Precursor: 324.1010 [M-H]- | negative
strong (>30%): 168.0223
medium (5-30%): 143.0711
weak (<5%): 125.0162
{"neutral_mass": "325.1081", "candidate_formulas": "C16H20ClNO4 (+0.6 ppm), C7H19ClF3N7S (+6.0 ppm), C16H21Cl2N3 (-9.2 ppm); 55 CHNOPSFCl formulas within 10 ppm", "formula": "C16H20ClNO4", "smiles": "C1CC(C(CNC(=O)c2ccc(Cl)c(C)c2)C(=O)O)CCO1", "instrument": "Bruker timsTOF Pro 2", "collision_energy": "40 eV", "ccs": "181.2"}
